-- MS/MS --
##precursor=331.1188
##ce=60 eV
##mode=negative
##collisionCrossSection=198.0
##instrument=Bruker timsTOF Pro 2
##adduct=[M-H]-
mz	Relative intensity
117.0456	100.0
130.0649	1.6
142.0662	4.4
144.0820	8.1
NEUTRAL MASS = 332.1273
CANDIDATE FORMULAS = C12H21FN6S2 (+2.3 ppm), C19H16N4O2 (-3.8 ppm), C10H18FN8O2P (-4.1 ppm), C14H22ClFN4S (+6.9 ppm), C18H21ClN2O2 (-9.3 ppm); 69 CHNOPSFCl formulas within 10 ppm
FORMULA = C19H16N4O2
PRECURSOR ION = C19H15N4O2-
FRAGMENTS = 144.0820 C10H10N-, 142.0662 C10H8N-, 117.0456 C7H5N2-
SMILES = c1cc2c(CC(=O)Nc3ccc(-c4nnco4)cc3)c[nH]c2cc1C
